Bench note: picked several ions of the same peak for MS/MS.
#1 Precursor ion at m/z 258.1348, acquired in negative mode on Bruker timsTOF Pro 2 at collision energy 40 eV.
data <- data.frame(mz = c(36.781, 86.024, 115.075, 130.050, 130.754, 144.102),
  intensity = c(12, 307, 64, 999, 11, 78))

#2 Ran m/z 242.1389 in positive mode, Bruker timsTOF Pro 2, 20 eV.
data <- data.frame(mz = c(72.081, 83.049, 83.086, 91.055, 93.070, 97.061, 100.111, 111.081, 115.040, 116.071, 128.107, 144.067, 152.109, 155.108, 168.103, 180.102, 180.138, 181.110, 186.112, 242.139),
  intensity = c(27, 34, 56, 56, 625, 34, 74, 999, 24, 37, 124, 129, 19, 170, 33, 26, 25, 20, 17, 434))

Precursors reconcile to 259.1421 from 258.1348 as [M-H]-; 259.1422 from 242.1389 as [M+H-H2O]+.
formula	C12H21NO5
fragments	from the [M-H]- precursor, 144.102 C7H14NO2-, 130.050 C5H8NO3-, 115.075 C6H11O2-, 86.024 C3H4NO2-
smiles	CC(C)CC(CNC(=O)C1COCCO1)C(=O)O
